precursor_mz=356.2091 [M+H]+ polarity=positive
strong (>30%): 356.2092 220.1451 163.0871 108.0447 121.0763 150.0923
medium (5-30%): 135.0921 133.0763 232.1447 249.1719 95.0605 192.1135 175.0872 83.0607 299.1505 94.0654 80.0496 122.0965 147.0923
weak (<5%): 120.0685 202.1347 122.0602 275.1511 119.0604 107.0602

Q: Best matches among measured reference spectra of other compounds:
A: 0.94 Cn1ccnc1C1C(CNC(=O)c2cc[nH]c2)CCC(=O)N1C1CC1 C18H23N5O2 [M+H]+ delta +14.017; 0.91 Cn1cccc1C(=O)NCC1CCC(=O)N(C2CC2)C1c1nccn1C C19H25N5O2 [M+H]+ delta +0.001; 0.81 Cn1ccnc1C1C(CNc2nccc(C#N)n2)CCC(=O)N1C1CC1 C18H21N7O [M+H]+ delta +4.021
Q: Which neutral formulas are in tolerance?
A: C14H28F3N5S (+0.2 ppm), C18H30ClN3O2 (-2.3 ppm), C19H25N5O2 (+2.8 ppm), C14H26ClN9 (+5.2 ppm), C17H35Cl2NO2 (-7.5 ppm); 33 CHNOPSFCl formulas within 10 ppm
Q: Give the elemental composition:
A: C19H25N5O2
Q: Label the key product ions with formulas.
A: 232.1447 C13H18N3O+, 220.1451 C12H18N3O+, 163.0871 C9H11N2O+, 150.0923 C9H12NO+, 135.0921 C8H11N2+, 133.0763 C8H9N2+, 121.0763 C7H9N2+, 108.0447 C6H6NO+
Q: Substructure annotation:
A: amide; lactam; imidazole
Q: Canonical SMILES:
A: Cc1[nH]ccc1C(=O)NCC1CCC(=O)N(C2CC2)C1c1nccn1C
Q: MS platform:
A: Bruker timsTOF Pro 2
Q: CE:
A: 20/40/60 eV combined
Q: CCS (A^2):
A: 184.5
